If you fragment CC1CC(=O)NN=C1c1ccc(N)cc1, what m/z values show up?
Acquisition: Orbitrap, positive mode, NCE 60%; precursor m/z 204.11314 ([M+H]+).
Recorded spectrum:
strong (>30%): 92.04919 119.06015 120.08055 188.08191 65.03833 145.07594 106.06485 131.07277 132.08055 111.05504 159.09161 118.06486 146.09631 44.01297 93.05699 130.06494 94.06481 117.05710
medium (5-30%): 115.05398
